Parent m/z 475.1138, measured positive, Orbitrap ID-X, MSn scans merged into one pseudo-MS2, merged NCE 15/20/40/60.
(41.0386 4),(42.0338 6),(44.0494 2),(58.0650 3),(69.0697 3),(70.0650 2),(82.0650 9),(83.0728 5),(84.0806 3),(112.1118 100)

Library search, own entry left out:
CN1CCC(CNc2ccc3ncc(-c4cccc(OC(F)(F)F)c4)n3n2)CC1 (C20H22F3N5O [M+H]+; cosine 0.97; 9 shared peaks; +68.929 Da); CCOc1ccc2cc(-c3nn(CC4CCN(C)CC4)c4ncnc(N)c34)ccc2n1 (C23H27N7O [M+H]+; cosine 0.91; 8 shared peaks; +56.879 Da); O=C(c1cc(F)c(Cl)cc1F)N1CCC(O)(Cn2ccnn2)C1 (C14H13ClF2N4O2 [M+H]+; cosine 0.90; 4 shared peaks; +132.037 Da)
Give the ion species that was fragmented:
[M+H]+
Write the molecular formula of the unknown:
C22H24BrFN4O2
Name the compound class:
Diazanaphthalenes / Benzodiazines
Can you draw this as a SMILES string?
COc1cc2c(Nc3ccc(Br)cc3F)ncnc2cc1OCC1CCN(C)CC1
Compound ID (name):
Vandetanib
